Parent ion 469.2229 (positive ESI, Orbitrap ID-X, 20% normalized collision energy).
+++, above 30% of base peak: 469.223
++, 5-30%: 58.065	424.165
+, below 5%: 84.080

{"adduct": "[M+H]+", "formula": "C28H28N4O3", "precursor_ion": "C28H29N4O3+", "fragments": "424.165 C26H22N3O3+, 58.065 C3H8N+", "diagnostic_ions": "58.065 = dimethyliminium", "class": "Phenylpropanoids and polyketides / Macrolactams", "groups": "imide; tertiary amine; benzene ring; indole", "smiles": "CN(C)CC1CCn2cc(c3ccccc32)C2=C(C(=O)NC2=O)c2cn(c3ccccc23)CCO1", "name": "Ruboxistaurin"}
